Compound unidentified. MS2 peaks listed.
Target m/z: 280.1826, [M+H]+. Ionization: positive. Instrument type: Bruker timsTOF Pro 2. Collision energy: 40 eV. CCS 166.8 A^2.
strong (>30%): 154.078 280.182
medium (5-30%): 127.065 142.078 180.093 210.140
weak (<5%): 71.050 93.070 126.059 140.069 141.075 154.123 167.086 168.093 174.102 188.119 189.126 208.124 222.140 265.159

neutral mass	279.1747
precursor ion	C15H23FN3O+
formula	C15H22FN3O
rdbe	6
groups	aniline nitrogen; piperidine; pyrimidine; aryl fluoride
name	4-ethyl-5-fluoro-6-[4-(oxolan-2-yl)piperidin-1-yl]pyrimidine
smiles	CCc1ncnc(N2CCC(C3CCCO3)CC2)c1F
